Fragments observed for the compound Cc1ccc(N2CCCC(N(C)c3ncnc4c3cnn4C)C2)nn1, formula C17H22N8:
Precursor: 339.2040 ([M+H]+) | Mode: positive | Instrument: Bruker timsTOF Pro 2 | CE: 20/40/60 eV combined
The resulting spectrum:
<ms2>
  <p MZ="95.0605" y="7" ion="C5H7N2+"/>
  <p MZ="122.0716" y="56" ion="C6H8N3+"/>
  <p MZ="134.0708" y="8" ion="C7H8N3+"/>
  <p MZ="148.0873" y="13" ion="C8H10N3+"/>
  <p MZ="164.0935" y="5" ion="C7H10N5+"/>
  <p MZ="176.1189" y="64" ion="C10H14N3+"/>
  <p MZ="188.0939" y="16" ion="C9H10N5+"/>
  <p MZ="339.2045" y="100" ion="C17H23N8+"/>
</ms2>
CCS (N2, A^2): 176.4
